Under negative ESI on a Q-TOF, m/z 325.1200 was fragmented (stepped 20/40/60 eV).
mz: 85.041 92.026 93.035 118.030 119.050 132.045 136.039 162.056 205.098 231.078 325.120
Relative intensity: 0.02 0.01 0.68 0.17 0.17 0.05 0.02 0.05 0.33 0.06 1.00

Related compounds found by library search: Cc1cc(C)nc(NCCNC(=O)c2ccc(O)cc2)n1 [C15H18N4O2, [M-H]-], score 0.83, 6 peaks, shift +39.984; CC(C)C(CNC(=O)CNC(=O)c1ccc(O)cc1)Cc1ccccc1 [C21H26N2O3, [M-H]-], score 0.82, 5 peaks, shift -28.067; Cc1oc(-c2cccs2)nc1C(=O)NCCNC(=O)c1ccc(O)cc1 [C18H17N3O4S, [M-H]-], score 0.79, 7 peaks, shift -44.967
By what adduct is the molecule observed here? [M-H]-
Formulas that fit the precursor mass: C18H18N2O4 (+1.9 ppm), C12H20F2N2O6 (-5.1 ppm), C13H27ClN2OS2 (+6.0 ppm), C13H24F2N2OS2 (-7.8 ppm); 55 CHNOPSFCl formulas within 10 ppm
Elemental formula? C18H18N2O4
Exercise: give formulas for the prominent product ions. 231.078 C12H11N2O3-; 205.098 C11H13N2O2-; 162.056 C9H8NO2-; 132.045 C8H6NO-; 119.050 C8H7O-; 118.030 C7H4NO-; 93.035 C6H5O-
Best-matching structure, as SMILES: O=C(NCCNC(=O)c1ccc2c(c1)COC2)c1ccc(O)cc1
Putative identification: N-{2-[(1,3-dihydro-2-benzofuran-5-yl)formamido]ethyl}-4-hydroxybenzamide
